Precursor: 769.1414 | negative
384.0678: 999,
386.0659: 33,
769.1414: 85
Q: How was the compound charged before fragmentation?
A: [2M-H]-
Q: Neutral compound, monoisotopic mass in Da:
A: 385.0751
Q: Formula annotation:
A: C17H20ClNO5S
Q: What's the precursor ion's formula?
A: C34H39Cl2N2O10S2-
Q: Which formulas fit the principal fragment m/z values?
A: 384.0678 C17H19ClNO5S-
Q: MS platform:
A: Bruker timsTOF Pro 2
Q: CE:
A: 20 eV
Q: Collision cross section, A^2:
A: 254.1
